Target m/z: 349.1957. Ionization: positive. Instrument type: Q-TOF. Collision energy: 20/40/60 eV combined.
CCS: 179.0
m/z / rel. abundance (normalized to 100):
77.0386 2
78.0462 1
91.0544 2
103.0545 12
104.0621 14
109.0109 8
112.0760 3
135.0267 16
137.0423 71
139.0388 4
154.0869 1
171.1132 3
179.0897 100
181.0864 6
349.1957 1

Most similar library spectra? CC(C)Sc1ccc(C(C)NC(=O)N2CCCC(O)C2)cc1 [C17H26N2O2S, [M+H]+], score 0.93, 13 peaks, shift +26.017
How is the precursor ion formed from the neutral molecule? [M+H]+
Candidate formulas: C19H28N2O2S (+3.7 ppm), C14H26F2N6S (-6.7 ppm), C21H29ClO2 (+8.1 ppm); 38 CHNOPSFCl formulas within 10 ppm
Neutral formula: C19H28N2O2S
What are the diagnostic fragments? 91.0544 = benzyl/tropylium, 77.0386 = phenyl
Give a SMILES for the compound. CC(=O)N1CCC(C(=O)NC(C)c2ccc(SC(C)C)cc2)CC1
Molecule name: 1-acetyl-N-{1-[4-(propan-2-ylsulfanyl)phenyl]ethyl}piperidine-4-carboxamide
